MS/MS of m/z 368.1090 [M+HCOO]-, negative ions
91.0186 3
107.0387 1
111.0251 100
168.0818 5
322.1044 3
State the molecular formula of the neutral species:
C15H18FN3O2S
Suggested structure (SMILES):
Cc1ncc(CNC(=O)NCC(C)Oc2ccccc2F)s1
Annotated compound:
1-[2-(2-fluorophenoxy)propyl]-3-[(2-methyl-1,3-thiazol-5-yl)methyl]urea
MS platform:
Bruker timsTOF Pro 2
Collision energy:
stepped 20/40/60 eV
Collision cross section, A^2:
190.4
